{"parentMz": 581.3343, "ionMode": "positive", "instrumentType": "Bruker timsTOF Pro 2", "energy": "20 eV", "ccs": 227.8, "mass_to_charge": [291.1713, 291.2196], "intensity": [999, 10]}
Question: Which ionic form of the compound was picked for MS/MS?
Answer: [2M+H]+
Question: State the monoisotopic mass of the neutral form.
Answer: 290.1630
Question: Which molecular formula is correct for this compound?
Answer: C16H22N2O3
Question: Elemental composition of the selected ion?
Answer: C32H45N4O6+
